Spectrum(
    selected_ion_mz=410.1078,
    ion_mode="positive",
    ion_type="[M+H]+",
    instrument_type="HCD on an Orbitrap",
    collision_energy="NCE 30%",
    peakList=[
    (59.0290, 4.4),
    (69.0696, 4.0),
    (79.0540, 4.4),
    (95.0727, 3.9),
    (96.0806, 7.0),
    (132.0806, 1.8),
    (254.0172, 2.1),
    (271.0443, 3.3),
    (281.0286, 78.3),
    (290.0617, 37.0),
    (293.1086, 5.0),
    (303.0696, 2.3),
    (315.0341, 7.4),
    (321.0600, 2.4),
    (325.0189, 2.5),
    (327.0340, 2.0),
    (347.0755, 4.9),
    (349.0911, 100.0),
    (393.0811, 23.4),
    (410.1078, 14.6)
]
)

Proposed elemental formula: C19H18ClF2N3O3
Structure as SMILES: NC1CN(c2c(F)cc3c(=O)c(C(=O)O)cn(C4CC4F)c3c2Cl)CC12CC2
Compound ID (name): Sitafloxacin
